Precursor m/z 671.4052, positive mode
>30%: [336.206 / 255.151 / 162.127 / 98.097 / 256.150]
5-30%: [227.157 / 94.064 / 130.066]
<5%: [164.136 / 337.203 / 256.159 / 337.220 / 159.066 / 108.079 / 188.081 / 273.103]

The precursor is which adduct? [2M+H]+
Which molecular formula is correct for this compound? C21H25N3O
Fragment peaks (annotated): 336.206 C21H26N3O+, 255.151 C16H19N2O+, 227.157 C15H19N2+, 162.127 C11H16N+, 130.066 C9H8N+, 98.097 C6H12N+, 94.064 C6H8N+
What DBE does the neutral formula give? 11
Can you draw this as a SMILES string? c1ccc(C2CCCCCN2C(=O)Cc2c[nH]c3ccccc23)n1C
Instrument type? Bruker timsTOF Pro 2
Collision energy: stepped 20/40/60 eV
Collision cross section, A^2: 251.9
